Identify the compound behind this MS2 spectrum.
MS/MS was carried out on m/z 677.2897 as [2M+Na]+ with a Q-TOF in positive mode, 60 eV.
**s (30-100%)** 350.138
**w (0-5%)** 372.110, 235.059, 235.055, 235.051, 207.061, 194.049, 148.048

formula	C17H18FN5O
name	1-[1-(2-cyano-3-fluorophenyl)piperidin-3-yl]-N-methyl-1H-pyrazole-3-carboxamide
smiles	CNC(=O)c1ccn(C2CCCN(c3cccc(F)c3C#N)C2)n1
